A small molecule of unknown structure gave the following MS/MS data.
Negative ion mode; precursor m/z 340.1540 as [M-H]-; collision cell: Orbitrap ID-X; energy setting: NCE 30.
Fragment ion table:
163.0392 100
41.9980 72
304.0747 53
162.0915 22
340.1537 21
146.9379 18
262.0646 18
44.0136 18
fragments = 163.0392 C9H7O3-; 162.0915 C10H12NO-; 44.0136 CH2NO-; 41.9980 CNO-
formula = C20H23NO4
rdbe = 10
smiles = CCC(C(=O)NCCC(O)c1ccc2c(c1)OCO2)c1ccccc1
